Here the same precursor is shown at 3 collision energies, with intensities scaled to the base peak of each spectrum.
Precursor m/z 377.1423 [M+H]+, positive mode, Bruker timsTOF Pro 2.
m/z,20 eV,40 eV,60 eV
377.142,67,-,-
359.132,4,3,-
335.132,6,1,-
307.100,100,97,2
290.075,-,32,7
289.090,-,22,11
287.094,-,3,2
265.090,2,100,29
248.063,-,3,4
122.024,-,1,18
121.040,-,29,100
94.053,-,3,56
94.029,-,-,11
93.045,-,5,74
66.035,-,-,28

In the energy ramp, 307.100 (C14H13F2N4O2+) starts as the base peak and 121.040 (C6H5N2O+) ends as it.
Q: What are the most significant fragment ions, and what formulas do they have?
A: 307.100 C14H13F2N4O2+; 290.075 C14H10F2N3O2+; 289.090 C14H11F2N4O+; 265.090 C12H11F2N4O+; 121.040 C6H5N2O+; 94.053 C5H6N2+; 93.045 C5H5N2+
Q: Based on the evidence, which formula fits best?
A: C18H18F2N4O3
Q: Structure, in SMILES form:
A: CC(=O)Nc1cc(NC(=O)c2ccnc(NC(=O)C(C)C)c2)c(F)cc1F
